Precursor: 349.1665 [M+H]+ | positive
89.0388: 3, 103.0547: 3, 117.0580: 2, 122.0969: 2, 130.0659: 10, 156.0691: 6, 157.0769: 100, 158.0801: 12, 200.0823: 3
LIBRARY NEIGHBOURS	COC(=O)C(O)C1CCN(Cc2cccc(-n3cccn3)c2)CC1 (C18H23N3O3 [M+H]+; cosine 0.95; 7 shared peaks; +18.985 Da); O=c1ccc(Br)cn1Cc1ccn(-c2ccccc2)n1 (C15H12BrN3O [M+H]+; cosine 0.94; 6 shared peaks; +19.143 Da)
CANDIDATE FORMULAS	C20H20N4O2 (+1.7 ppm), C20H28OS2 (+3.1 ppm), C10H26FN4O6P (+5.2 ppm), C14H25ClN4O4 (+8.0 ppm), C18H30Cl2O2 (-8.8 ppm); 64 CHNOPSFCl formulas within 10 ppm
FORMULA	C20H20N4O2
SMILES	O=C(Nc1cccc(CC)c1)C(=O)NCc1cccc(-n2cccn2)c1
INSTRUMENT	Bruker timsTOF Pro 2
COLLISION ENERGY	40 eV
CCS	189.2
